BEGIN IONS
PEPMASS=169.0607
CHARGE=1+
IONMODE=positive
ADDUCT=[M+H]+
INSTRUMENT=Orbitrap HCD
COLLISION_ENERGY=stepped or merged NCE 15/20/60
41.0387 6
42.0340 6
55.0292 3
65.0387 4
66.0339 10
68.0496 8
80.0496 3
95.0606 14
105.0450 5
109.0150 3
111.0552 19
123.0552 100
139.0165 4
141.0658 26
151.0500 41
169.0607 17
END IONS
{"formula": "C7H8N2O3", "smiles": "Cc1ccc(=O)n(CC(=O)O)n1"}
